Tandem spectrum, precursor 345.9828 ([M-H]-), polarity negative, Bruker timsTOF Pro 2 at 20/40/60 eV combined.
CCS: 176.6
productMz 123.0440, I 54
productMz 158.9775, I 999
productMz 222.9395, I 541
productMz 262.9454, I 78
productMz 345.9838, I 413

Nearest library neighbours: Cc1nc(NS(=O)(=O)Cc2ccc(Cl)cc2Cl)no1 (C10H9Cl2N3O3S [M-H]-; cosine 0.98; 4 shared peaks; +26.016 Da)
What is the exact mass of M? 346.9898
Which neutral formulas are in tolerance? C9H14ClNO7S2 (+0.2 ppm), C12H11Cl2N3O3S (+0.7 ppm), C8H9ClF2N3O6P (+4.4 ppm), C10H9N3O7S2 (+5.4 ppm), C11H5F4N5S2 (-6.3 ppm); 106 CHNOPSFCl formulas within 10 ppm
Predicted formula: C12H11Cl2N3O3S
What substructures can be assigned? sulfonamide, benzene ring, aryl chloride
Can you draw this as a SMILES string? O=S(=O)(Cc1ccc(Cl)c(Cl)c1)Nc1noc(C2CC2)n1
